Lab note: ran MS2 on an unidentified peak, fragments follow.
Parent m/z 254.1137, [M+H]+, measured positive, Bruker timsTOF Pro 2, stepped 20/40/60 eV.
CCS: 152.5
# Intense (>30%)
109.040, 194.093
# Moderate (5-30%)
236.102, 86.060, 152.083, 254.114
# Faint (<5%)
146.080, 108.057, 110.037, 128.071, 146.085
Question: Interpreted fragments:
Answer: 236.102 C11H14N3O3+, 194.093 C9H12N3O2+, 152.083 C7H10N3O+, 109.040 C5H5N2O+, 86.060 C4H8NO+
Question: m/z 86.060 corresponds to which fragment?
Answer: C4H8NO+
Question: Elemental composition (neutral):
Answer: C11H15N3O4
Question: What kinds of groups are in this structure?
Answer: carboxylic acid; amide; morpholine; pyrazole
Question: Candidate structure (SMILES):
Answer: Cc1cc(C(=O)N2CCOCC2CC(=O)O)n[nH]1
